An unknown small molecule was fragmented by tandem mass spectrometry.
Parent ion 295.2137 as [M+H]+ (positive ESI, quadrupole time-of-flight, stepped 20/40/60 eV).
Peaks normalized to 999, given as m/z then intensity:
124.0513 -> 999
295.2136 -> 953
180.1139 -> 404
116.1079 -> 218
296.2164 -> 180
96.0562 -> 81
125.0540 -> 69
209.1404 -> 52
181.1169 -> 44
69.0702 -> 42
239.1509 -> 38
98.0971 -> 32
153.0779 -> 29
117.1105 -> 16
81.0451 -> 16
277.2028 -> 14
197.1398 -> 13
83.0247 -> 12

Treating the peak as [M+H]+ leaves a neutral of 295.2137 - 1.0073 = 294.2064 Da.
Got 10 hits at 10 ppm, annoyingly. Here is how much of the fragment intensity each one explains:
C12H27FN4O3 -1.0 ppm, 81%
C13H31N2O3P -2.7 ppm, 85%
C15H26N4O2 +2.9 ppm, 86%
C14H31ClN2O2 -3.3 ppm, 78%
Tie-break: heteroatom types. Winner C15H26N4O2 (+2.9 ppm, RDBE 5); runner-up C13H31N2O3P needs more element kinds.
Fragment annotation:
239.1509 C11H19N4O2+, loss of C4H8
209.1404 C10H17N4O+, loss of C5H10O
180.1139 C9H14N3O+, loss of C6H13NO
124.0513 C5H6N3O+, loss of C10H21NO
116.1079 C6H14NO+, loss of C9H13N3O
98.0971 C6H12N+, loss of C9H15N3O2
96.0562 C4H6N3+, loss of C11H21NO2
69.0702 C5H9+, loss of C10H18N4O2
It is N-[1-(butan-2-yl)-5-methyl-1H-pyrazol-3-yl]-3-(2-hydroxypropan-2-yl)azetidine-1-carboxamide, C15H26N4O2; SMILES string CCC(C)n1nc(NC(=O)N2CC(C(C)(C)O)C2)cc1C.
